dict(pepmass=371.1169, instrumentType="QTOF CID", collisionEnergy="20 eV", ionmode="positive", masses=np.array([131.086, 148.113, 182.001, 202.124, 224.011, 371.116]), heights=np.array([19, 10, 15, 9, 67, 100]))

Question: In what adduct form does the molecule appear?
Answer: [M+H]+
Question: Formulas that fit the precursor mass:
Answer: C11H21ClFN6O3P (+3.0 ppm), C20H19ClN2O3 (+3.3 ppm), C14H24Cl2N2O5 (+9.2 ppm); 126 CHNOPSFCl formulas within 10 ppm
Question: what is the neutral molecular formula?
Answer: C20H19ClN2O3
Question: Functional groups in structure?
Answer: amide, benzene ring, aryl chloride
Question: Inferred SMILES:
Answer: O=C(CCn1c(=O)oc2cc(Cl)ccc21)N1CCCc2ccccc2C1
